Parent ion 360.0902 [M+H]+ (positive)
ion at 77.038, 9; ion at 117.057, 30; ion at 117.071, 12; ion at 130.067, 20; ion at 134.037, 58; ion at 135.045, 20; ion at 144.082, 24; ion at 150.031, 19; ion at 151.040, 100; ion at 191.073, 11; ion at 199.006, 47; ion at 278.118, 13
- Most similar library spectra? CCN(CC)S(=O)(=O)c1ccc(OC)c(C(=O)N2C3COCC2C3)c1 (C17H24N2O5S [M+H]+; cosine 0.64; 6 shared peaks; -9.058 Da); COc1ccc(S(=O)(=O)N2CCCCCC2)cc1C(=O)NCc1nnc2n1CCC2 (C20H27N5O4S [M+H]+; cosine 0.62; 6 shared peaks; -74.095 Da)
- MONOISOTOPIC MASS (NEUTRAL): 359.0827
- Proposed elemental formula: C18H17NO5S
- Tentative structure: COc1cc(S(=O)(=O)N2CC3(CC3)c3ccccc32)ccc1C(=O)O
- MS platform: Bruker timsTOF Pro 2
- Which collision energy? 40 eV
- CCS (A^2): 180.2
